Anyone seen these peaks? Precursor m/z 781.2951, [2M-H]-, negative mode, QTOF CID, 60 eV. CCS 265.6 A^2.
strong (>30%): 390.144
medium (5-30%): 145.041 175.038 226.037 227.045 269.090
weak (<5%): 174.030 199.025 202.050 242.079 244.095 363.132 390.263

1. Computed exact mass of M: 391.1508
2. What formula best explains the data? C20H20F3N3O2
3. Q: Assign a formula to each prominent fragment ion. 390.144 C20H19F3N3O2-; 175.038 C8H6F3O-; 145.041 C8H5N2O-
4. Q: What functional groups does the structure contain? phenol; tertiary amine; benzene ring; trifluoromethyl
5. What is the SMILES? CC(C)N(Cc1cc(O)cc(C(F)(F)F)c1)Cc1nnc(-c2ccccc2)o1
